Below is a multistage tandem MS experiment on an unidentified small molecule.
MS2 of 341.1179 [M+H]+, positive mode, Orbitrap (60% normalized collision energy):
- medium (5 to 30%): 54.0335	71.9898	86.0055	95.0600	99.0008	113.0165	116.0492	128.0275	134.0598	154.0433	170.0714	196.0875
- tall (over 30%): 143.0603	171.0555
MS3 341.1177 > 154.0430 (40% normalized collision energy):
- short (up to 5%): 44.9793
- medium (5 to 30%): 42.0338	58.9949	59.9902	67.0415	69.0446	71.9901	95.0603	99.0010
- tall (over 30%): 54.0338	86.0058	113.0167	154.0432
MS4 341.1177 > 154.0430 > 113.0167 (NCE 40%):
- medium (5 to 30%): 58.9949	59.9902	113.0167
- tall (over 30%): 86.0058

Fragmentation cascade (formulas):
C16H17N6OS+ -(C10H9N3O)-> C6H8N3S+ -(C2H3N)-> C4H5N2S+
From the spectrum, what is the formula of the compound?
C16H16N6OS
Structure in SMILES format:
Cc1nnc(N2CC(NC(=O)c3cccc(-n4cccn4)c3)C2)s1
